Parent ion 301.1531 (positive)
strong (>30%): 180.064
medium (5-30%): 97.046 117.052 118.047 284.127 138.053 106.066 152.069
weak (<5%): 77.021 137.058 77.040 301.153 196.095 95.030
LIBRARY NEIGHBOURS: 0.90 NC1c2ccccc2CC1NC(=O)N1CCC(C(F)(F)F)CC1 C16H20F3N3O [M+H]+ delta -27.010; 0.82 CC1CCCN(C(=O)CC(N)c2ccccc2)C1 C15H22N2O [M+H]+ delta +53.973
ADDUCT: [M+H]+
CANDIDATE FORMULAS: C15H19F3N2O (+2.9 ppm), C13H16N8O (+3.7 ppm), C12H23F3N2OS (-8.3 ppm); 30 CHNOPSFCl formulas within 10 ppm
FORMULA: C15H19F3N2O
SMILES: NC(CC(=O)N1CCC(C(F)(F)F)CC1)c1ccccc1
INSTRUMENT: Bruker timsTOF Pro 2
COLLISION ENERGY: 20/40/60 eV combined
CCS: 171.0
